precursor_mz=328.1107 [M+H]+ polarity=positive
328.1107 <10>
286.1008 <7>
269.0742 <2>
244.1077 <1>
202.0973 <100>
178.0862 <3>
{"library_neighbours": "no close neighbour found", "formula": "C17H17N3O2S", "fragments": "286.1008 C15H16N3OS+, 202.0973 C11H12N3O+", "smiles": "CC(=O)Nc1ccc(C2=NN(C(C)=O)C(c3cccs3)C2)cc1", "instrument": "Orbitrap ID-X", "collision_energy": "20% (normalized)"}
